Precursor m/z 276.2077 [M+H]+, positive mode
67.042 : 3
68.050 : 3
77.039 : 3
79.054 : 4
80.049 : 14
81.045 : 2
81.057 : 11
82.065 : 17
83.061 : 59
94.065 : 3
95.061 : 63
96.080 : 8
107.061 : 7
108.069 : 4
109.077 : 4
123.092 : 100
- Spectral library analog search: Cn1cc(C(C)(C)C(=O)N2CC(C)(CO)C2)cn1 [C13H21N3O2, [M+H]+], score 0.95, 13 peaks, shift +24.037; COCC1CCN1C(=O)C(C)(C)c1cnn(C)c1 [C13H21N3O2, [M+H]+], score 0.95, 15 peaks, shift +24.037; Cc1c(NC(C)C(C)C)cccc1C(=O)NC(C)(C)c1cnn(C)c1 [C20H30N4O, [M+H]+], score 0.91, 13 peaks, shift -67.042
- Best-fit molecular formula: C16H25N3O
- What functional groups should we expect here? amide, pyrazole
- 2D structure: Cn1cc(C(C)(C)C(=O)N2CC(C)(C)C2C2CC2)cn1
- Instrument: Bruker timsTOF Pro 2
- CE: 60 eV
- CCS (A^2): 165.8
